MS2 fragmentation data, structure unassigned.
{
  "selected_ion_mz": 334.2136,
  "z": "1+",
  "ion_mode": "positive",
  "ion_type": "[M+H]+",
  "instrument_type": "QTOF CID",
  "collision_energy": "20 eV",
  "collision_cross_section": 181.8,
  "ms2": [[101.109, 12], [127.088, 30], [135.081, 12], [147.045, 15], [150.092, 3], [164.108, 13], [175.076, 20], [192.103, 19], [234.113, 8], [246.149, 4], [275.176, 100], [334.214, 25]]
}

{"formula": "C18H27N3O3", "smiles": "C(N)C1CCN(C(=O)CC(NC(C)=O)c2ccccc2OCC)C1"}
